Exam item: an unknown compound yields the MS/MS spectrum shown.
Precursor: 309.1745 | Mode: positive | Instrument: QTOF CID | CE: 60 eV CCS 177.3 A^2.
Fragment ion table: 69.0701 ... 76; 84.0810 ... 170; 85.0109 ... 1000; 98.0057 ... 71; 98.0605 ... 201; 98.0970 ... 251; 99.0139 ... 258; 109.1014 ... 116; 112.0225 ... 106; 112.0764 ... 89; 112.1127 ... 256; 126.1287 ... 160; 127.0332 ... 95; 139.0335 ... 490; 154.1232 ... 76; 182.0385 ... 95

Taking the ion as [M+H]+, the neutral mass is 309.1745 - 1.0073 = 308.1672 Da.
The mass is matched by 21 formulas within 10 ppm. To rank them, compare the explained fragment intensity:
C15H24N4OS +0.5 ppm, 98%
C8H21FN10S +5.5 ppm, 90%
C12H25FN4O2S -3.3 ppm, 81%
C13H29N2O2PS -4.9 ppm, 81%
C12H22F2N4O3 +4.0 ppm, 80%
Anyone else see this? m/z 112.0764 fits C6H10NO+ from C15H24N4OS but nothing from C8H21FN10S.
best_formula=C15H24N4OS ppm_error=+0.5 rdbe=6
Interpreting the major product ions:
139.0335 C6H7N2S+, loss of C9H18N2O
112.1127 C7H14N+, loss of C8H11N3OS
98.0970 C6H12N+, loss of C9H13N3OS
98.0605 C5H8NO+, loss of C10H17N3S
84.0810 C5H10N+, loss of C10H15N3OS; tetrahydropyridinium (piperidine type)
Cleaved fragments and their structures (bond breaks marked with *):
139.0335 *Cc1nnc(C2CC2)s1
84.0810 *C1CCCCN1*
Record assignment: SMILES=CC(C)C1CCCCN1C(=O)NCc1nnc(C2CC2)s1; formula=C15H24N4OS
